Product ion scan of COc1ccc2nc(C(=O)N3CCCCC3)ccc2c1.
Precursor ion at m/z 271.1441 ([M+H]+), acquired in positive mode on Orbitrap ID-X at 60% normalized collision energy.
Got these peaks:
ABUNDANT | 158.060 [C10H8NO+] 176.071
LESS ABUNDANT | 103.054 143.037 [C9H5NO+]
